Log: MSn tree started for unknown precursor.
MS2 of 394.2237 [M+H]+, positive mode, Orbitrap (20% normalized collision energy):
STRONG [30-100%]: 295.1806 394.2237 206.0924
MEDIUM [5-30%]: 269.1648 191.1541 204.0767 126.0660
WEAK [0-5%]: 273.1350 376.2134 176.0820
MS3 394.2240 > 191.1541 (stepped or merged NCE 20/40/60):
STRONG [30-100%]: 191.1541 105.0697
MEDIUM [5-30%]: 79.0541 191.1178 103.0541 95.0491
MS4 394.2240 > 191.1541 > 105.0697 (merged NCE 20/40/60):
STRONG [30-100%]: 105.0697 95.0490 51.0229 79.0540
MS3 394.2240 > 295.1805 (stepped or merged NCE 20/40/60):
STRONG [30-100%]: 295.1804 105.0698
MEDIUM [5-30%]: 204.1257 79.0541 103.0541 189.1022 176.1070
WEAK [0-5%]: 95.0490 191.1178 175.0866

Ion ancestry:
C22H28N5O2+ -(C10H9N3O2)-> C12H19N2+ -(C4H10N2)-> C8H9+
Formula	C22H27N5O2
Smiles	Cc1nc2cc(=O)[nH]n2c(C)c1CC(=O)N1CCN(CCc2ccccc2)CC1
